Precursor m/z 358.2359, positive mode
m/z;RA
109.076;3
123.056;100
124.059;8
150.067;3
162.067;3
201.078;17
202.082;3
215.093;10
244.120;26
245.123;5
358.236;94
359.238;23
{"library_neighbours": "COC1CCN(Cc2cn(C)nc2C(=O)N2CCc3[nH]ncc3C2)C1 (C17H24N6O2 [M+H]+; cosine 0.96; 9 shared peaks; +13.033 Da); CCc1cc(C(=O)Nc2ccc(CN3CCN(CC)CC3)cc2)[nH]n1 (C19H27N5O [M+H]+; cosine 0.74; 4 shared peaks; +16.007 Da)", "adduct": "[M+H]+", "candidate_formulas": "C17H31F4NO2 (-1.3 ppm), C18H27N7O (+2.6 ppm), C17H31N3O5 (+6.3 ppm); 24 CHNOPSFCl formulas within 10 ppm", "formula": "C18H27N7O", "fragments": "244.120 C12H14N5O+; 201.078 C10H9N4O+; 123.056 C6H7N2O+", "smiles": "CN(C)C1CCN(Cc2cn(C)nc2C(=O)N2CCc3[nH]ncc3C2)C1", "instrument": "Bruker timsTOF Pro 2", "collision_energy": "stepped 20/40/60 eV", "ccs": "191.0"}
